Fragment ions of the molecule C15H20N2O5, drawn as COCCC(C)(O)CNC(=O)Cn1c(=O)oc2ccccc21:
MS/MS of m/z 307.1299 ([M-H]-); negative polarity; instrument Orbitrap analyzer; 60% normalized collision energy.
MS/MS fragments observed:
```
"41.9980","7"
"92.0499","2"
"118.0291","12"
"120.0447","100"
"134.0240","8"
"145.0399","3"
"148.0396","8"
"161.0711","3"
```
